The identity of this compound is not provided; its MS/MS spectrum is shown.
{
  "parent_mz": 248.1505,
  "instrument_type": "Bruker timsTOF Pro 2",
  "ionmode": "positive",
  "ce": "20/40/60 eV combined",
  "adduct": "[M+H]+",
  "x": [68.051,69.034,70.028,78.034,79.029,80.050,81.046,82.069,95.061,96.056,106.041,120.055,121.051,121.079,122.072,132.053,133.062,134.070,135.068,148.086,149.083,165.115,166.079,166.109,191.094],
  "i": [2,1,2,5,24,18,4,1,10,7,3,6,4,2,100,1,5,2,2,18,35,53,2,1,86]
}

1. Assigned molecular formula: C12H17N5O
2. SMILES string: O=C(NC1CC1)N1CCN(c2ncccn2)CC1
